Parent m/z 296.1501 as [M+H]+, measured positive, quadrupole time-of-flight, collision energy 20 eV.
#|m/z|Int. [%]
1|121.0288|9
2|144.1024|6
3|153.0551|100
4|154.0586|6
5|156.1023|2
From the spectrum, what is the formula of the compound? C15H21NO5. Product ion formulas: 153.0551 C8H9O3+; 144.1024 C7H14NO2+; 121.0288 C7H5O2+. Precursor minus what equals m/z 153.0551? C7H13NO2. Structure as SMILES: COC(=O)c1cc(CN(C)C(=O)C2(CO)CCC2)oc1C.
